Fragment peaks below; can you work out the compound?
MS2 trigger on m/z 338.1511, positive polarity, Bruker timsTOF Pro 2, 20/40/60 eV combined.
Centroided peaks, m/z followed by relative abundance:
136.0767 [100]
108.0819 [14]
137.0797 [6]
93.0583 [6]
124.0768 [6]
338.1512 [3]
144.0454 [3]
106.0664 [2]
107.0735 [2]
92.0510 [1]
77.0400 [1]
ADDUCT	[M+H]+
PRECURSOR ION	C19H20N3O3+
FRAGMENTS	136.0767 C8H10NO+, 108.0819 C7H10N+, 93.0583 C6H7N+
FORMULA	C19H19N3O3
SMILES	Cc1cc(C)c(CNC(=O)c2c(-c3ccccc3)noc2C)c(=O)[nH]1
